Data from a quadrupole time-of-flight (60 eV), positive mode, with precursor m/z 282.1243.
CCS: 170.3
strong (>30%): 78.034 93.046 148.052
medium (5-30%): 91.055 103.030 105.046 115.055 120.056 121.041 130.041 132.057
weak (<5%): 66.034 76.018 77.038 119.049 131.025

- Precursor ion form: [M+H]+
- Mass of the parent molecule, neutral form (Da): 281.1164
- Annotated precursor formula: C16H16N3O2+
- Assigned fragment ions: 148.052 C7H6N3O+; 120.056 C6H6N3+; 91.055 C7H7+
- Give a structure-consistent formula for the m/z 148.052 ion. C7H6N3O+
- Mass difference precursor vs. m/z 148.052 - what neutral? C9H10O
- Indicative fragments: 91.055 = benzyl/tropylium
- Which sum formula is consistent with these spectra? C16H15N3O2
- Ring/double-bond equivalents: 11
- Structural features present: alcohol; benzene ring; pyridine; pyrimidine
- Predicted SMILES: O=c1c2ccncc2ncn1CC(O)Cc1ccccc1
